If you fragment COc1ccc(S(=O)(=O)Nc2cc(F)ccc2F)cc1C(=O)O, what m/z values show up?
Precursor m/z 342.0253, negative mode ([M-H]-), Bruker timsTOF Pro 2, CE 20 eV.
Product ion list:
128.032[100] C6H4F2N-
268.025[76] C12H8F2NO2S-
139.994[39] C6H4O2S-
190.986[37] C6H3F2NO2S-
298.036[35] C13H10F2NO3S-
342.026[32] C14H10F2NO5S-
127.024[20]
141.001[18] C6H5O2S-
204.063[15]
168.997[12] C7H5O3S-
121.029[8] C7H5O2-
184.057[2]
